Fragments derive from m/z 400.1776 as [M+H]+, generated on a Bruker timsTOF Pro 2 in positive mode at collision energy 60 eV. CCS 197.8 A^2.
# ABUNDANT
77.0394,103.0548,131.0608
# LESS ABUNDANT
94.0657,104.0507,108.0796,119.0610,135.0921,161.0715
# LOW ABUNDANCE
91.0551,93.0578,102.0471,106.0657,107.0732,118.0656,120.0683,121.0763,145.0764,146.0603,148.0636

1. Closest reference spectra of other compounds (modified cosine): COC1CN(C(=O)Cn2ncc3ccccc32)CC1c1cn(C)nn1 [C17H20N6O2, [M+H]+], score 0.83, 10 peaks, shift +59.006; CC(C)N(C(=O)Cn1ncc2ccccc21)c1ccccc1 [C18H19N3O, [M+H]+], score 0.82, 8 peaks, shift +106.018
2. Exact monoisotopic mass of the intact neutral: 399.1695
3. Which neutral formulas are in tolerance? C23H21N5O2 (+2.0 ppm), C9H25ClF3N9O3 (-4.4 ppm), C14H28F2N5O2PS (+8.5 ppm); 90 CHNOPSFCl formulas within 10 ppm
4. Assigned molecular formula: C23H21N5O2
5. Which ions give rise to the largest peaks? 135.0921 C8H11N2+; 131.0608 C8H7N2+; 104.0507 C7H6N+; 94.0657 C6H8N+; 77.0394 C6H5+
6. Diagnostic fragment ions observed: 77.0394 = phenyl
7. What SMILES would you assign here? Cc1ccc(NC(=O)Nc2ccccc2)cc1NC(=O)Cn1cc2ccccc2n1
8. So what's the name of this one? 2-(2H-indazol-2-yl)-N-{2-methyl-5-[(phenylcarbamoyl)amino]phenyl}acetamide
